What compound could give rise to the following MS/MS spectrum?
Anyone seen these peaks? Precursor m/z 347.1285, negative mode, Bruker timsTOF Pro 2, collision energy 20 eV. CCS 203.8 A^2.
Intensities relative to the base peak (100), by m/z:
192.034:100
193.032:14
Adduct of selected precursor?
[M-H]-
Which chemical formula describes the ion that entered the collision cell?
C17H20ClN4O2-
Determine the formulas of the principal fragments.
192.034 C9H7ClN3-
Label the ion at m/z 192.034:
C9H7ClN3-
What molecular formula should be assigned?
C17H21ClN4O2
Any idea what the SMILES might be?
COC(C)(CNC(=O)Nc1ccn(-c2ccc(Cl)cc2)n1)C1CC1
